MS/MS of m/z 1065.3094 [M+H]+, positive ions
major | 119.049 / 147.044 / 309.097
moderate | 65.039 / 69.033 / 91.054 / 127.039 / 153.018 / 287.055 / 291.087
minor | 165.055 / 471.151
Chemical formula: C48H56O27. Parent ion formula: C48H57O27+. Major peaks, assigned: 147.044 C9H7O2+, 119.049 C8H7O+, 91.054 C7H7+. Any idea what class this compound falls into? Flavonoid glycosides. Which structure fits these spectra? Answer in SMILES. CC1OC(OC2C(Oc3c(-c4ccc(O)cc4)oc4cc(OC5OC(CO)C(O)C(OC6OC(CO)C(O)C(O)C6O)C5OC(=O)C=Cc5ccc(O)cc5)cc(O)c4c3=O)OC(CO)C(O)C2O)C(O)C(O)C1O. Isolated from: Allium ursinum. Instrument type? Orbitrap ID-X, MSn scans merged into one pseudo-MS2. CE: merged NCE 15/20/40/60.
